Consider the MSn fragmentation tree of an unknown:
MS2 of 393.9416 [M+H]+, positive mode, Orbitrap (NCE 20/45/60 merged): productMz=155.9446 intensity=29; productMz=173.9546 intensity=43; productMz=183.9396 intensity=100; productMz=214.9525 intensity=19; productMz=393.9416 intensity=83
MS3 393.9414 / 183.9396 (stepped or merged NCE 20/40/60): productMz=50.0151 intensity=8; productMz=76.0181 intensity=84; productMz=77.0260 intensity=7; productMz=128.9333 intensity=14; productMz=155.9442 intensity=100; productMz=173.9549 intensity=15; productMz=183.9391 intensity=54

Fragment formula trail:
C15H10BrClN3OS+, minus C9H7ClN2S gives C6H3BrNO+
{"formula": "C15H9BrClN3OS", "smiles": "C(=O)(Nc1nc(-c2ccc(Cl)cc2)cs1)c1cncc(Br)c1"}
